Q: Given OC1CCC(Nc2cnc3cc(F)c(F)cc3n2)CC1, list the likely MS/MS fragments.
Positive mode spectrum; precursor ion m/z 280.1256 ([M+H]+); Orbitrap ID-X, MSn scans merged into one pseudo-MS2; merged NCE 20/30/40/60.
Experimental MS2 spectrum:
    280.1257; 513 C14H16F2N3O+
    183.0365; 337
    182.0525; 999 C8H6F2N3+
    166.0212; 266
    165.0259; 390 C8H3F2N2+
    156.0255; 54
    155.0414; 53
    138.0150; 51
    111.0040; 47
    88.0181; 327
    81.0698; 329 C6H9+
    79.0541; 141 C6H7+
